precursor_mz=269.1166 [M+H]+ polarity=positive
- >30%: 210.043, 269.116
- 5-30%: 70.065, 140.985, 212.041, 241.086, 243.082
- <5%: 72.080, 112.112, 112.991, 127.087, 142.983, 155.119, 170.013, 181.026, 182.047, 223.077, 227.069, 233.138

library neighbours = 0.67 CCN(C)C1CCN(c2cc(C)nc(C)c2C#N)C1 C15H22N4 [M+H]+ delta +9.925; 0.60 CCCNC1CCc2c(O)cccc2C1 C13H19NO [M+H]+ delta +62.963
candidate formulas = C12H17ClN4O (+0.9 ppm), C12H19F3OS (-5.8 ppm), C11H21ClO5 (+5.9 ppm); 24 CHNOPSFCl formulas within 10 ppm
formula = C12H17ClN4O
neutral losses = C2H4 (ethylene) to 241.086
diagnostic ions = 70.065 = pyrrolinium (proline/pyrrolidine immonium)
groups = amide, secondary amine, pyrrolidine, pyrimidine, aryl chloride
smiles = CCCN(C(=O)c1ncncc1Cl)C1CCNC1
instrument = Bruker timsTOF Pro 2
collision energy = 20 eV
ccs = 160.3
